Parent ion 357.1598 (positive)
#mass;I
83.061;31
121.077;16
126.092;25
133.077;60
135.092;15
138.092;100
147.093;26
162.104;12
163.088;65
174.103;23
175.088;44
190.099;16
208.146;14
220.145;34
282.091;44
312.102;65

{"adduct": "[M+H]+", "formula": "C15H24N4O4S", "fragments": "312.102 C13H18N3O4S+, 175.088 C10H11N2O+, 163.088 C9H11N2O+, 138.092 C8H12NO+, 133.077 C8H9N2+", "rdbe": "6", "smiles": "CCN1C(=O)CCC(CNS(=O)(=O)C2COC2)C1c1nccn1C", "instrument": "Bruker timsTOF Pro 2", "collision_energy": "40 eV", "ccs": "179.8"}
